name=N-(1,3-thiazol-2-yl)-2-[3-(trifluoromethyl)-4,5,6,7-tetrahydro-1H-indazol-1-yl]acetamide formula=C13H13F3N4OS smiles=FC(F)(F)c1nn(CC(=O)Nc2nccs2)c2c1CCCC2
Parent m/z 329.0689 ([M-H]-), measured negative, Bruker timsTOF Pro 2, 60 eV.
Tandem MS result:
Intense, >30%	68.996; 99.003; 169.058; 187.049; 189.066
Moderate, 5-30%	65.015; 97.994; 143.062; 149.052; 159.056; 163.066; 166.034; 229.060; 271.083
Faint, <5%	67.031; 71.990; 155.041; 159.062; 185.030; 185.035
CCS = 172.1
